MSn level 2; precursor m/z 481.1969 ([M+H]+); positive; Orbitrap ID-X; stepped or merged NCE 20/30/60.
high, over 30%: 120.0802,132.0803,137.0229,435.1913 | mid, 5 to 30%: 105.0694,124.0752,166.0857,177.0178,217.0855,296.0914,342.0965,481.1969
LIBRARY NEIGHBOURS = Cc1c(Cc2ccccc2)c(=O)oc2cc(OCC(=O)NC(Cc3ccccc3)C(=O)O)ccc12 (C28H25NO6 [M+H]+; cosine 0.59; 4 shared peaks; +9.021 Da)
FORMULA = C26H28N2O7
DIAGNOSTIC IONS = 120.0802 = phenylalanine immonium
RDBE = 14
SMILES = CC(=O)N1CCC2(CC1)CC(=O)c1ccc(OCC(=O)NC(Cc3ccccc3)C(=O)O)cc1O2
